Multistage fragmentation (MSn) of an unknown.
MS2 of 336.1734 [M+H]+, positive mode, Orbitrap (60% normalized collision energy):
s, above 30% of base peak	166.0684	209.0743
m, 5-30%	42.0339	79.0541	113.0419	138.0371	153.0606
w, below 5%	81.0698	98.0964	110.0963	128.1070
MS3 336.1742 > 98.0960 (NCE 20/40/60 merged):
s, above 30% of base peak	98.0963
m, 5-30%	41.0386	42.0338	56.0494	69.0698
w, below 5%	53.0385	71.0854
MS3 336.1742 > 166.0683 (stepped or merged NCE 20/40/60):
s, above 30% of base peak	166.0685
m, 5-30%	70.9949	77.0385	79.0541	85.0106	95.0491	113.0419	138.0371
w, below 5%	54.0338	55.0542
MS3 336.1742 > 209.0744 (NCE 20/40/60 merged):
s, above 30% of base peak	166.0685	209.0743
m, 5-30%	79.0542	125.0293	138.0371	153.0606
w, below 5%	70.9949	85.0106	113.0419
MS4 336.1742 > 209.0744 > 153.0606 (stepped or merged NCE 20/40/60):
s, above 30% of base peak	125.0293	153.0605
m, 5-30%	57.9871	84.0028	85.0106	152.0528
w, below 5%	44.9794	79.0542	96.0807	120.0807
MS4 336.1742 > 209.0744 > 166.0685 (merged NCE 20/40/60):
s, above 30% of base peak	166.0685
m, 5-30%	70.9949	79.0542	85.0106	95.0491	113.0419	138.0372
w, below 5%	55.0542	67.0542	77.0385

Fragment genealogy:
C17H26N3O2S+ -(C11H14N2O2S)-> C6H12N+
C17H26N3O2S+ -(C8H14N2O2)-> C9H12NS+
C17H26N3O2S+ -(C7H13NO)-> C10H13N2OS+ -(C2H2NO)-> C8H11NS+
C17H26N3O2S+ -(C7H13NO)-> C10H13N2OS+ -(CHNO)-> C9H12NS+
Formula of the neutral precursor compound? C17H25N3O2S
Structure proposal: c12sc(CCNC(=O)N3CCC4(CCO4)CC3)nc1CCCC2
